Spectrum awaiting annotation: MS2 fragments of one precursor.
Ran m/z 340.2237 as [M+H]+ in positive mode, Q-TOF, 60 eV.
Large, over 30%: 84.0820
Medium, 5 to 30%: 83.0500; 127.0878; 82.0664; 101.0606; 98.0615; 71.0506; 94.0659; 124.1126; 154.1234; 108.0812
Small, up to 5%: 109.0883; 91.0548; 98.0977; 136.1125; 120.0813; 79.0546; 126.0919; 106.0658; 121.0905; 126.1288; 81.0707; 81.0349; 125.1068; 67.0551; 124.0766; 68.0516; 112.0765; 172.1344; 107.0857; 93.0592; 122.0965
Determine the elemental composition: C17H29N3O4
Q: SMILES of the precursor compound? CC(=O)N1CCC(NC(=O)N2CC(C)(C)OC3(CCOC3)C2)CC1
